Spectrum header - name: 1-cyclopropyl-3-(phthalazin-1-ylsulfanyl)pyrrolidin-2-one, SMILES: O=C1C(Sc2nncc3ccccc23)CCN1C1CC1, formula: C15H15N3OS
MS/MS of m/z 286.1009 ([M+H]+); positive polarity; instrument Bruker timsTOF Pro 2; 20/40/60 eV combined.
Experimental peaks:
70.065 3 C4H8N+
70.995 3 C3H3S+
96.081 5 C6H10N+
102.034 5
117.058 9
124.076 5 C7H10NO+
129.045 7 C8H5N2+
130.055 4
131.061 13 C8H7N2+
163.033 19 C8H7N2S+
168.069 14
201.049 26 C11H9N2S+
229.044 46 C12H9N2OS+
231.041 3
253.122 9
286.102 100 C15H16N3OS+
Ion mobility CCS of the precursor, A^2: 161.5
